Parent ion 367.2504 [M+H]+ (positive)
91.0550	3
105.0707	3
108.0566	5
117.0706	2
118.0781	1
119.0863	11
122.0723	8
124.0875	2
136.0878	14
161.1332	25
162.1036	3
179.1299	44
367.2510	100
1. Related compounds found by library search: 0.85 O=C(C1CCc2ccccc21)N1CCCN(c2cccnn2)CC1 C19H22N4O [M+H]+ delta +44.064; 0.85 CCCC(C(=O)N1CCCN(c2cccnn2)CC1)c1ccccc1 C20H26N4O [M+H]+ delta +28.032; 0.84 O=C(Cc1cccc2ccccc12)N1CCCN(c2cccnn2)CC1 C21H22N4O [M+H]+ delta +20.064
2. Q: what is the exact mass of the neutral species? 366.2420
3. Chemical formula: C22H30N4O
4. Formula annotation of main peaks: 179.1299 C9H15N4+; 161.1332 C12H17+; 136.0878 C7H10N3+; 122.0723 C6H8N3+; 119.0863 C9H11+
5. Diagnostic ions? 91.0550 = benzyl/tropylium
6. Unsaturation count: 10
7. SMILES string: CC(C)Cc1ccc(C(C)C(=O)N2CCCN(c3cccnn3)CC2)cc1
8. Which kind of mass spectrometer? Bruker timsTOF Pro 2
9. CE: stepped 20/40/60 eV
10. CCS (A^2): 184.9
